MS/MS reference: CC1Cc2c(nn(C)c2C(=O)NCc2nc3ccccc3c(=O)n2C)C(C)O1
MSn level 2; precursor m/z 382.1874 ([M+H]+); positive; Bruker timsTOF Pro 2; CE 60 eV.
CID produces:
+ 0-5%: [105.045 [C6H5N2+], 106.053 [C6H6N2+], 121.076 [C7H9N2+], 132.045 [C8H6NO+], 144.045 [C9H6NO+]]
++ 5-30%: [80.049, 94.065]
+++ 30-100%: [149.072 [C8H9N2O+]]
Collision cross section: 197.8
